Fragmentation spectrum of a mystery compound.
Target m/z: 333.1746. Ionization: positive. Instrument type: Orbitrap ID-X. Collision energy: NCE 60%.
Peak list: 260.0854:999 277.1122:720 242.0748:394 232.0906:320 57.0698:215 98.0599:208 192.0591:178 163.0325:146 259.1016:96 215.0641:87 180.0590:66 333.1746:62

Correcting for [M+H]+, the parent compound comes out at 333.1746 - 1.0073 = 332.1673 Da.
Entry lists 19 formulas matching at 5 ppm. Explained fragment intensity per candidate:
C9H26ClFN8S -0.1 ppm, 56%
C11H23F3N4O4 +0.6 ppm, 82%
C17H24N4OS +0.7 ppm, 100%
C16H26ClFN2O2 +1.9 ppm, 89%
C15H26FN2O3P +2.5 ppm, 93%
C17H24N4OS explains the most fragment signal, so it is taken as the formula (+0.7 ppm, 8 rings plus double bonds).
Key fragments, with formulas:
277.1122 C13H17N4OS+, loss of butene (C4H8)
260.0854 C13H14N3OS+, loss of C4H11N
242.0748 C13H12N3S+, loss of C4H13NO
232.0906 C12H14N3S+, loss of C5H11NO
57.0698 C4H9+, loss of C13H16N4OS; butyl cation
Bond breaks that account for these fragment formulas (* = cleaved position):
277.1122 *NC(=O)C1CCN(c2ncnc3sc(CC)cc23)C1
260.0854 *C(=O)C1CCN(c2ncnc3sc(CC)cc23)C1
232.0906 *C1CCN(c2ncnc3sc(CC)cc23)C1
57.0698 *C(C)(C)C
Output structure CCc1cc2c(N3CCC(C(=O)NC(C)(C)C)C3)ncnc2s1, formula C17H24N4OS.
